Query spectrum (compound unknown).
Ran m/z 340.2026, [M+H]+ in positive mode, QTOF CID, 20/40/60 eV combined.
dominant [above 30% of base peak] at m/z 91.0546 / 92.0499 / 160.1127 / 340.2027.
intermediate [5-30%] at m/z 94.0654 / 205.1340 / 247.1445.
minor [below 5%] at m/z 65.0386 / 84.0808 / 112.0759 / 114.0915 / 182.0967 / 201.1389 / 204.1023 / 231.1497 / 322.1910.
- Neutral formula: C20H25N3O2
- Output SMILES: O=C1C(N(CCO)Cc2cccnc2)CCCN1Cc1ccccc1
